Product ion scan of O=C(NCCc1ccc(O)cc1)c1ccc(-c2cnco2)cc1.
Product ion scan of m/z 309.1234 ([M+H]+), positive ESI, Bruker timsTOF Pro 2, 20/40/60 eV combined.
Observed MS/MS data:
strong (>30%): 121.065 [C8H9O+] 172.040 [C10H6NO2+]
medium (5-30%): 77.039 [C6H5+] 89.039 [C7H5+] 91.054 [C7H7+] 93.070 [C7H9+] 103.054 [C8H7+] 116.050 [C8H6N+] 144.045 [C9H6NO+] 309.124 [C18H17N2O3+]
weak (<5%): 117.034 [C8H5O+]
